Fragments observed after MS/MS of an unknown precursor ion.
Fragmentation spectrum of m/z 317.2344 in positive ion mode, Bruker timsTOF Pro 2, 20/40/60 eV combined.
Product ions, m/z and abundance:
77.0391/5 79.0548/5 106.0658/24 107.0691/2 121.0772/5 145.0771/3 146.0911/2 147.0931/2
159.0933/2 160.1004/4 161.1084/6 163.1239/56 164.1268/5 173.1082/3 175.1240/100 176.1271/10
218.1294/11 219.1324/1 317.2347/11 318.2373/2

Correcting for [M+H]+, the parent compound comes out at 317.2344 - 1.0073 = 316.2271 Da.
Entry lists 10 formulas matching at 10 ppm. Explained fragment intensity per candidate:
C15H29FN4O2 -1.0 ppm, 9%
C18H28N4O +2.6 ppm, 91%
C8H26F2N10O +3.8 ppm, 31%
C13H28F4N4 +6.7 ppm, 7%
C11H25FN10 +7.4 ppm, 45%
Fragments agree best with C18H28N4O, which has 7 rings plus double bonds and a +2.6 ppm error.
Fragments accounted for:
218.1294 C12H16N3O+, loss of C6H13N
175.1240 C11H15N2+, loss of C7H14N2O
163.1239 C10H15N2+, loss of C8H14N2O
161.1084 C10H13N2+, loss of C8H16N2O
106.0658 C7H8N+, loss of C11H21N3O
79.0548 C6H7+, loss of C12H22N4O
77.0391 C6H5+, loss of C12H24N4O
Portions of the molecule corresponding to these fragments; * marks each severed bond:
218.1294 *C(=O)NCc1ccc(C)nc1N1CCCC1
175.1240 *Cc1ccc(C)nc1N1CCCC1
163.1239 *c1ccc(C)nc1N1CCCC1
161.1084 *c1ccc(C)nc1N1CCCC1
Formula C18H28N4O - structure C=CCC(CC)NC(=O)NCc1ccc(C)nc1N1CCCC1.
